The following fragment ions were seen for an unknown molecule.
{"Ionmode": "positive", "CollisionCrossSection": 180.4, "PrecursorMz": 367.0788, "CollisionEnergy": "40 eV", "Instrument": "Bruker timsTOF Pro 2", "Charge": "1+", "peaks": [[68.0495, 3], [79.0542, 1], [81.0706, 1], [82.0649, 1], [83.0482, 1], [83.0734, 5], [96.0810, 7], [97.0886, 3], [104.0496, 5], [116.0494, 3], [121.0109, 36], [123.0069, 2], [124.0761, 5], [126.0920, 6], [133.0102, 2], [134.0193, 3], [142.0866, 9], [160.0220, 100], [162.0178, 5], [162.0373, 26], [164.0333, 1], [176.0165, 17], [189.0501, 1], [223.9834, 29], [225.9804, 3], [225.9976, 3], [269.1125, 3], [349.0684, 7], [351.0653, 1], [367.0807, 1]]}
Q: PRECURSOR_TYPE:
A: [M+H]+
Q: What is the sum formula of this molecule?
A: C16H18N2O4S2
Q: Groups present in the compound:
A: carboxylic acid; sulfonamide; benzene ring; piperidine; thiazole
Q: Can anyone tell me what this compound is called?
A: 2-{1-[(2-phenyl-1,3-thiazol-4-yl)sulfonyl]piperidin-3-yl}acetic acid
Q: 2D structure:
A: O=C(O)CC1CCCN(S(=O)(=O)c2csc(-c3ccccc3)n2)C1
